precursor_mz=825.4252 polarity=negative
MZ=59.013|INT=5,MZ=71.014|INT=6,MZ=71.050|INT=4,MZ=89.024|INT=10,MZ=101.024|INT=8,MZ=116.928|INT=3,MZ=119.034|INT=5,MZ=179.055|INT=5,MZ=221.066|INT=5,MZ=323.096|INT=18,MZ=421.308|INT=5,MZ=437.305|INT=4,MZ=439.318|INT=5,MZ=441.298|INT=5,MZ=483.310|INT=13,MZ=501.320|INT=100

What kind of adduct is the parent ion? [M-H]-. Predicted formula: C42H66O16. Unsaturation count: 10. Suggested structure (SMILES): CC1CCC2(C(=O)OC3OC(COC4OC(CO)C(O)C(O)C4O)C(O)C(O)C3O)CCC3(C)C(=CCC4C5(C)CCC(O)C(C)(C(=O)O)C5CCC43C)C2C1(C)O. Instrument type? Orbitrap ID-X. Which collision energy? stepped or merged NCE 20/30/60.
